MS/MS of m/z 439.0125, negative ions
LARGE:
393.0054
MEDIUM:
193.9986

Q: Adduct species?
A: [M+HCOO]-
Q: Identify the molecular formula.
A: C15H8ClF5N2O3
Q: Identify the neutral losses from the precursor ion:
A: CH2O2 (formic acid from the adduct) to 393.0054
Q: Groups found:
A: urea, benzene ring, trifluoromethyl, aryl chloride
Q: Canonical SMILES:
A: O=C(Nc1ccc2c(c1)OC(F)(F)O2)Nc1ccc(Cl)c(C(F)(F)F)c1
Q: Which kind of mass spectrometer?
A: Orbitrap ID-X
Q: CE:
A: 15% (normalized)
